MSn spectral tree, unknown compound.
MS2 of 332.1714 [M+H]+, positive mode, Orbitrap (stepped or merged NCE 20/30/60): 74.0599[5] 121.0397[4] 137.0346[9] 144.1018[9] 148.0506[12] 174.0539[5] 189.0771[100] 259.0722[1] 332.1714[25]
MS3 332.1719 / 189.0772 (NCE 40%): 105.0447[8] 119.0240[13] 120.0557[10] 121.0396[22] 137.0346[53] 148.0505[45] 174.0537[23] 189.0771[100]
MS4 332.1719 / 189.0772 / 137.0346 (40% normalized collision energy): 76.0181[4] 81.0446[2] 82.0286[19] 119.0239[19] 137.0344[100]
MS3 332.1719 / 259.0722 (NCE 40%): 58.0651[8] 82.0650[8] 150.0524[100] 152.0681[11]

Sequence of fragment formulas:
C16H22N5O3+, minus C7H13NO2 gives C9H9N4O+
Neutral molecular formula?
C16H21N5O3
Proposed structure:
Cc1nn(C)c2ncc(NC(=O)N3CCOC4(CCOC4)C3)cc12
State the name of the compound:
N-{1,3-dimethyl-1H-pyrazolo[3,4-b]pyridin-5-yl}-2,6-dioxa-9-azaspiro[4.5]decane-9-carboxamide
